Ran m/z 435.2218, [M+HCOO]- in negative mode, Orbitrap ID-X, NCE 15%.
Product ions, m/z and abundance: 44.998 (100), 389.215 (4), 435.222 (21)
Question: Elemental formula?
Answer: C19H34O8
Question: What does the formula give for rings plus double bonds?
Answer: 3
Question: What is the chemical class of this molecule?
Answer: Lipids and lipid-like molecules > Fatty Acyls > Fatty acyl glycosides
Question: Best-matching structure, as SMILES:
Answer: CC(C=CC1(O)C(C)CC(O)CC1(C)C)OC1OC(CO)C(O)C(O)C1O
Question: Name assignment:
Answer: (3S,5R,6S,7E,9x)-7-Megastigmene-3,6,9-triol 9-glucoside
Question: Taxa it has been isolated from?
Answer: Sedum sarmentosum, Alangium premnifolium, Breynia vitis-idaea and others
